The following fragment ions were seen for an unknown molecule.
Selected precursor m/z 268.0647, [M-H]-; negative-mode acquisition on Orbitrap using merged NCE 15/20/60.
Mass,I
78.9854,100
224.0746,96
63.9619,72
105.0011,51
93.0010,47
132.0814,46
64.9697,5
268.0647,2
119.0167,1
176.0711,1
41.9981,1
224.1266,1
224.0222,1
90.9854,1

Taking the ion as [M-H]-, the neutral mass is 268.0647 + 1.0073 = 269.0720 Da.
Q: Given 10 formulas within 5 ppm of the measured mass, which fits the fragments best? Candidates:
C12H15NO4S -0.8 ppm, 100%
C10H9F2N5O2 -1.7 ppm, 34%
C7H16ClN5O2S +2.4 ppm, 66%
C11H13FN3O2P -3.6 ppm, 46%
C13H16FNS2 +4.3 ppm, 22%
Result: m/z 132.0814 explained (C9H10N-, C12H15NO4S); not explained (C7H16ClN5O2S).
Highest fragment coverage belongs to C12H15NO4S, which deviates by -0.8 ppm and has RDBE 6.
Peak-by-peak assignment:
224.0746 C11H14NO2S-, loss of carbon dioxide (CO2)
132.0814 C9H10N-, loss of C3H4O4S
105.0011 C3H5O2S-, loss of C9H9NO2
93.0010 C2H5O2S-, loss of C10H9NO2
78.9854 CH3O2S-, loss of C11H11NO2
64.9697 HO2S-, loss of C12H13NO2
63.9619 O2S-, loss of C12H14NO2
Portions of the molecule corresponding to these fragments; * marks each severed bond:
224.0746 *C(c1ccccc1)N1CCS(=O)(=O)CC1
Conclusion: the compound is O=C(O)C(c1ccccc1)N1CCS(=O)(=O)CC1, formula C12H15NO4S.
